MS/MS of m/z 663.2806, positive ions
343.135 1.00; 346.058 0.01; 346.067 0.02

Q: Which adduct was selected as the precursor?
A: [2M+Na]+
Q: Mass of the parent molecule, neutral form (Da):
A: 320.1449
Q: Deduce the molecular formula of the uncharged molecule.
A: C16H18F2N4O
Q: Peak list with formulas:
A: 343.135 C16H18F2N4NaO+
Q: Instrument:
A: Bruker timsTOF Pro 2
Q: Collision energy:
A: stepped 20/40/60 eV
Q: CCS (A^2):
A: 237.9
